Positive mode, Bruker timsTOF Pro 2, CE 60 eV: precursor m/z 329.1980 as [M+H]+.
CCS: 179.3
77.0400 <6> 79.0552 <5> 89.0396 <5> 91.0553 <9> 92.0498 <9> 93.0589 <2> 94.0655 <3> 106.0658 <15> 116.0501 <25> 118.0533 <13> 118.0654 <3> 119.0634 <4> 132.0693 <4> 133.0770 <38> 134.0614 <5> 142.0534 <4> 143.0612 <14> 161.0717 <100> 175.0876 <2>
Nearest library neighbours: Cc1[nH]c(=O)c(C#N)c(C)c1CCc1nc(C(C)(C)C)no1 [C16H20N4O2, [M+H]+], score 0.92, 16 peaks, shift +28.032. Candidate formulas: C15H25FN4O3 (-1.1 ppm), C18H24N4O2 (+2.4 ppm), C13H24F4N4O (+6.4 ppm); 30 CHNOPSFCl formulas within 10 ppm. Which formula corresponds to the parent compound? C18H24N4O2. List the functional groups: nitrile, pyridine. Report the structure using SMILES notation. c1(C(C)(CC)CC)noc(CCc2c(C)[nH]c(=O)c(C#N)c2C)n1.
